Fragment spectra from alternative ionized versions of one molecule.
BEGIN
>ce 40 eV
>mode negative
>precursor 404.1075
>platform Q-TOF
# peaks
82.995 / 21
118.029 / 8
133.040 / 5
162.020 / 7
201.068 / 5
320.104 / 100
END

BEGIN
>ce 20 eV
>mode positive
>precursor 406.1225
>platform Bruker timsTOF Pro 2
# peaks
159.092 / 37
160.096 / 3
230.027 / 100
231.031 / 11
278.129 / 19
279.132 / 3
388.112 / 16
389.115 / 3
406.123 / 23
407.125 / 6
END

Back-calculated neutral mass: 405.1148 from 404.1075 as [M-H]-, 405.1152 from 406.1225 as [M+H]+.
1. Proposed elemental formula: C22H19N3O3S
2. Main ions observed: from the [M+H]+ precursor, 388.112 C22H18N3O2S+; 278.129 C17H16N3O+; 230.027 C12H8NO2S+; 159.092 C10H11N2+
3. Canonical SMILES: O=C(Nc1ccccc1N1CCCC1=O)c1cccc(NC(=O)c2cccs2)c1
